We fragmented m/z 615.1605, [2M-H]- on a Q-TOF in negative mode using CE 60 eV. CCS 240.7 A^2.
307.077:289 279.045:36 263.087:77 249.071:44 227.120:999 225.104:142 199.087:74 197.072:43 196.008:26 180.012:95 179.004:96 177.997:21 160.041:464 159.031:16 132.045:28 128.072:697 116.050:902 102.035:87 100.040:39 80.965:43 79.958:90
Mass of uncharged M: 308.0831. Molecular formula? C14H16N2O4S. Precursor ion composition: C28H31N4O8S2-. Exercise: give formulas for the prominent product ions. 180.012 C8H6NO2S-, 128.072 C6H10NO2-, 116.050 C8H6N-, 102.035 C7H4N-, 100.040 C4H6NO2-, 79.958 O3S-. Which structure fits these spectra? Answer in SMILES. N#Cc1cccc(CS(=O)(=O)N(CC(=O)O)C2CCC2)c1.
